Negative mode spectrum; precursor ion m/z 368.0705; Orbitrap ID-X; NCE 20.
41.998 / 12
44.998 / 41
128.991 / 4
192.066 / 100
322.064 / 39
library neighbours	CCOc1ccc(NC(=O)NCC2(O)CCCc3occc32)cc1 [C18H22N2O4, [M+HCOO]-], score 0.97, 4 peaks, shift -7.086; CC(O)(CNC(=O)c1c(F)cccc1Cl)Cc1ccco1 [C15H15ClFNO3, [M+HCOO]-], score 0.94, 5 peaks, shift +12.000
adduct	[M+HCOO]-
formula	C16H15ClFNO3
fragments	322.064 C16H14ClFNO3-; 192.066 C10H10NO3-; 41.998 CNO-
neutral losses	CH2O2 (formic acid from the adduct) to 322.064
diagnostic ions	41.998 = cyanate
smiles	O=C(NCC1(O)CCCc2occc21)c1c(F)cccc1Cl
